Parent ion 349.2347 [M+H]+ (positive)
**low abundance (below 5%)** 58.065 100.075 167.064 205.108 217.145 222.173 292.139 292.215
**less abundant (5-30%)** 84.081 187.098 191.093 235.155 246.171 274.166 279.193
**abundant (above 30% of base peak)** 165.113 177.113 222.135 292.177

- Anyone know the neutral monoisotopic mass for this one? 348.2274
- Formula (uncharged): C17H28N6O2
- What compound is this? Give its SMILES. CCCC(=O)NCC(=O)Nc1c(C)nc(N2CCN(C)CC2)nc1C
- MS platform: Orbitrap ID-X
- Collision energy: NCE 45%
